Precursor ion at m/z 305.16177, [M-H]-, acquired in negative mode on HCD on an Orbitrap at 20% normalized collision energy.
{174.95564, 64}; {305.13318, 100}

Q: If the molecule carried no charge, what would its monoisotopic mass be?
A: 306.1692
Q: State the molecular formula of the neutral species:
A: C15H22N4O3
Q: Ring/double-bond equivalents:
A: 7
